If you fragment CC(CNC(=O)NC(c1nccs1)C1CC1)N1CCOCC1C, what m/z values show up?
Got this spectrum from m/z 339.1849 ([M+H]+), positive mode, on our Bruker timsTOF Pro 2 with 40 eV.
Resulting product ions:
(84.0446,6); (84.0812,6); (101.0717,6); (102.0919,10); (123.0143,8); (127.0875,46); (136.0221,14); (138.0380,79); (140.0337,4); (142.1235,8); (145.0405,5); (185.1292,100)
CCS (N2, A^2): 179.4
